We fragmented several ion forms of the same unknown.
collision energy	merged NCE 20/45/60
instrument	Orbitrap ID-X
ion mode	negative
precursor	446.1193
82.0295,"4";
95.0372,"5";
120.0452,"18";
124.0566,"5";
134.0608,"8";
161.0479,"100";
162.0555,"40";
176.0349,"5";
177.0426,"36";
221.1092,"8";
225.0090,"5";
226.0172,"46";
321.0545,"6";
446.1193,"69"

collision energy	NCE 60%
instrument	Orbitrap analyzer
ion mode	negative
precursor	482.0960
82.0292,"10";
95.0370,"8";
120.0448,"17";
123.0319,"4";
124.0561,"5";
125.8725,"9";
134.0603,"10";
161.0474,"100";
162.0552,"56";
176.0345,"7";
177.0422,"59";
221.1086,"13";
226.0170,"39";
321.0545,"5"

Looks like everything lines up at 447.1266 from 446.1193 as [M-H]-; 447.1266 from 482.0960 as [M+Cl]- neutral.
MolecularFormula: C21H22FN3O5S. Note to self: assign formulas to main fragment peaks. from the [M+Cl]- precursor, 321.0545 C14H13N2O5S-, 124.0561 C7H7FN-, 120.0448 C7H6NO-, 82.0292 C4H4NO-. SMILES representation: Cc1ccc(NC(=O)C2CCCN2S(=O)(=O)c2cc3c(cc2C)NC(=O)CO3)cc1F.
